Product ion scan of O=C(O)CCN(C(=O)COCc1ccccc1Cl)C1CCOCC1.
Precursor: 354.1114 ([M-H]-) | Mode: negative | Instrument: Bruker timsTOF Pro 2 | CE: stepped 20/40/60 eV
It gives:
high (> 30 %): 282.0907 [C14H17ClNO3-] 354.1114 [C17H21ClNO5-] 142.0873 [C7H12NO2-] 172.0984 [C8H14NO3-]
mid (5–30 %): 112.0764 [C6H10NO-]
